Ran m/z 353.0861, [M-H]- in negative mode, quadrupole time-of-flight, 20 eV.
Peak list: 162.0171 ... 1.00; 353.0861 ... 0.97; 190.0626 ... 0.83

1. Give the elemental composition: C15H13F3N4O3
2. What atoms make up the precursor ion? C15H12F3N4O3-
3. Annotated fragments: 190.0626 C9H8N3O2-, 162.0171 C6H3F3NO-
4. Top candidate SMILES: c1nc(C(=O)NCCOc2ccc(C(F)(F)F)cn2)ccc1C(N)=O
